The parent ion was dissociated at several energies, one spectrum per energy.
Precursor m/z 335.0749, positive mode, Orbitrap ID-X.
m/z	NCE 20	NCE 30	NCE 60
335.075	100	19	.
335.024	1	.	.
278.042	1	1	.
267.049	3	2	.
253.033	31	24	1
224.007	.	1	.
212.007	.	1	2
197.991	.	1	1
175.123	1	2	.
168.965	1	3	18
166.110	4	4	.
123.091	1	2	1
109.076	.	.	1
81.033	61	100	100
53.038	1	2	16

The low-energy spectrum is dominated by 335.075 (C16H20BrN2O+), the high-energy spectrum by 81.033 (C5H5O+).
Adduct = [M+H]+
Fragments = 253.033 C11H14BrN2+; 168.965 C7H6Br+; 81.033 C5H5O+; 53.038 C4H5+
Formula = C16H19BrN2O
Smiles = Brc1ccccc1CN1CCN(Cc2ccco2)CC1
